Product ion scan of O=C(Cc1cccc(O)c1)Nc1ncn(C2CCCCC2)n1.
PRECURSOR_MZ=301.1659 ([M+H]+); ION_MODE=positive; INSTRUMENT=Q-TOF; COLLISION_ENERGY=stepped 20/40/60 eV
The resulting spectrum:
0-5% at m/z 79.054 [C6H7+] 83.086 [C6H11+].
5-30% at m/z 77.039 [C6H5+] 201.077 [C10H9N4O+].
30-100% at m/z 85.051 [C2H5N4+] 107.049 [C7H7O+] 219.088 [C10H11N4O2+] 301.166 [C16H21N4O2+].
